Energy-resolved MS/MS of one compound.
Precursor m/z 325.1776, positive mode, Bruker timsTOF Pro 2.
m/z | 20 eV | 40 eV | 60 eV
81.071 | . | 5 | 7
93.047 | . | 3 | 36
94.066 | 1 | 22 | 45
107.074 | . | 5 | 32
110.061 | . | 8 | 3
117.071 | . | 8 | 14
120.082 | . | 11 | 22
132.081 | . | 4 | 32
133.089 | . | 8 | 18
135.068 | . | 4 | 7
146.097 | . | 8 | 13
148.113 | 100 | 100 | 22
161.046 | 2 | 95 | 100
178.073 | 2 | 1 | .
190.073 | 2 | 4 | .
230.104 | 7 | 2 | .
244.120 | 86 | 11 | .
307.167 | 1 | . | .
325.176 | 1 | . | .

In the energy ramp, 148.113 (C10H14N+) starts as the base peak and 161.046 (C7H5N4O+) ends as it.
Fragmented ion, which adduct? [M+H]+. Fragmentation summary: 244.120 C12H14N5O+; 161.046 C7H5N4O+; 148.113 C10H14N+; 146.097 C10H12N+; 133.089 C9H11N+; 132.081 C9H10N+; 120.082 C8H10N+; 117.071 C9H9+. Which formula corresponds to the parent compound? C17H20N6O. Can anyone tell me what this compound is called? 2-(1-methyl-1H-pyrrol-2-yl)-1-{7-methyl-[1,2,4]triazolo[1,5-a]pyrimidine-2-carbonyl}piperidine. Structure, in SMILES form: Cc1ccnc2nc(C(=O)N3CCCCC3c3cccn3C)nn12.
